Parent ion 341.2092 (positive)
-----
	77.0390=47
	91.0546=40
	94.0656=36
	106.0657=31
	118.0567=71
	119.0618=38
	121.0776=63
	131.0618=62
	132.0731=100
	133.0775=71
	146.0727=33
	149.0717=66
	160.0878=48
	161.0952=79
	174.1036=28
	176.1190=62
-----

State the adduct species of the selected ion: [M+H]+
State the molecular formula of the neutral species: C18H24N6O
Precursor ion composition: C18H25N6O+
Degrees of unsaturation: 10
Propose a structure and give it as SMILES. c1(CC)nnc(C)cc1C(=O)N1CCCC1c1ccc(N(C)C)nn1
Structure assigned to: 6-[1-(3-ethyl-6-methylpyridazine-4-carbonyl)pyrrolidin-2-yl]-N,N-dimethylpyridazin-3-amine
MS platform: Bruker timsTOF Pro 2
Collision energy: 60 eV
CCS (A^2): 179.8
